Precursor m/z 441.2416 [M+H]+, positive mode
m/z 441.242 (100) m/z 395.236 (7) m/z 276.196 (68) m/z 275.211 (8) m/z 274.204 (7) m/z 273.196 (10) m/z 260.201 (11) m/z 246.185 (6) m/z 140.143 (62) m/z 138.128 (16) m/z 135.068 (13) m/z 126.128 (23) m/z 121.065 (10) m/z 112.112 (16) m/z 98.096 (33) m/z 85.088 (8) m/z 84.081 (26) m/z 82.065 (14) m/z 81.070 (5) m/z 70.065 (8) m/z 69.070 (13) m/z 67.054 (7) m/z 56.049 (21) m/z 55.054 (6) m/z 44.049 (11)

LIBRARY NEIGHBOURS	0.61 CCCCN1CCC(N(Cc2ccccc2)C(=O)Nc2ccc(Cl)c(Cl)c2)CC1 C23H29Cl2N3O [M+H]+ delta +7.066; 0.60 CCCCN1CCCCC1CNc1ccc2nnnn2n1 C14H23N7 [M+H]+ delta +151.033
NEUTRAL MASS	440.2345
FORMULA	C22H36N2O5S
FRAGMENTS	276.196 C17H26NO2+; 140.143 C9H18N+; 138.128 C9H16N+; 126.128 C8H16N+; 112.112 C7H14N+; 98.096 C6H12N+; 84.081 C5H10N+; 56.049 C3H6N+
DIAGNOSTIC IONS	84.081 = tetrahydropyridinium (piperidine type)
SMILES	CCCCS(=O)(=O)NC(Cc1ccc(OCCCCC2CCNCC2)cc1)C(=O)O
NAME	tirofiban
INSTRUMENT	Orbitrap ID-X
COLLISION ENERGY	merged NCE 20/45/60
